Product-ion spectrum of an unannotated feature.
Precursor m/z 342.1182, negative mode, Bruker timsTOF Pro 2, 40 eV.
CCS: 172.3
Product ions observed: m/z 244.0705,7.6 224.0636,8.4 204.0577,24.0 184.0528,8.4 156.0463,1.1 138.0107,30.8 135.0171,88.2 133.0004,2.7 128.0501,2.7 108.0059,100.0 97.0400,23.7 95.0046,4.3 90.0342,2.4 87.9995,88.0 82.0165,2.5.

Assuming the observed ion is [M-H]-, M is 342.1182 + 1.0073 = 343.1255 Da.
Accurate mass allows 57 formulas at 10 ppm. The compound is C14H16F3N5O2 (-0.4 ppm, 8 rings plus double bonds).
Assigned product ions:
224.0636 C10H8F2N3O-, loss of C4H7FN2O
204.0577 C10H7FN3O-, loss of C4H8F2N2O
138.0107 C5HFN3O-, loss of C9H14F2N2O
135.0171 C4H2F3N2-, loss of C10H13N3O2
97.0400 C4H5N2O-, loss of C10H10F3N3O
Substructure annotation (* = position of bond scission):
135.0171 *c1[nH]ncc1C(F)(F)F
97.0400 *Oc1cnn(C)c1
Note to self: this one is Cn1cc(OC2CCCC2NC(=O)c2[nH]ncc2C(F)(F)F)cn1, C14H16F3N5O2.
